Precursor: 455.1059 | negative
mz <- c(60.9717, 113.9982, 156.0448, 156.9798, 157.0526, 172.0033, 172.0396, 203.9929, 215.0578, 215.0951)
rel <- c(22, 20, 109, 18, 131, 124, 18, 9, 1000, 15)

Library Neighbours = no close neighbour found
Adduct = [M-H]-
Neutral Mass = 456.1135
Formula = C21H21ClN6O2S
Rdbe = 14
Groups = ester, methoxy, benzene ring, thiophene, imidazole, aryl chloride
Smiles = CCCCc1nc(Cl)c(C(=O)OC)n1Cc1ccc(-c2ccccc2-c2nn[nH]n2)s1
Instrument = Orbitrap ID-X
Collision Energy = 60% (normalized)
